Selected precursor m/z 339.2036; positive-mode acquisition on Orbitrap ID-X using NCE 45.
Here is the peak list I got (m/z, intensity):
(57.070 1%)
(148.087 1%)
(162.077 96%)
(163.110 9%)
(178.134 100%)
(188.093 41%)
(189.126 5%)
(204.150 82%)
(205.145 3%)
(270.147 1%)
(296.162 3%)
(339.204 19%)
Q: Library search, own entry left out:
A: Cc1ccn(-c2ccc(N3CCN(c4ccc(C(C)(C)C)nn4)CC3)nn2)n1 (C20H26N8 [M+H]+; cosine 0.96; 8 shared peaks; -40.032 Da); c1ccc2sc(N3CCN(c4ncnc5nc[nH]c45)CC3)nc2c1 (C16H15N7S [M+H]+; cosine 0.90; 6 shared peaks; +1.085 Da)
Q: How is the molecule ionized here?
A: [M+H]+
Q: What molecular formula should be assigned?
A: C17H22N8
Q: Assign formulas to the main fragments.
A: 204.150 C12H18N3+; 188.093 C9H10N5+; 178.134 C10H16N3+; 163.110 C9H13N3+; 162.077 C7H8N5+
Q: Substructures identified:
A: piperazine, pyrazole, pyrimidine
Q: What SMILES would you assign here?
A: CC(C)(C)c1ccc(N2CCN(c3ncnc4[nH]ncc34)CC2)nn1
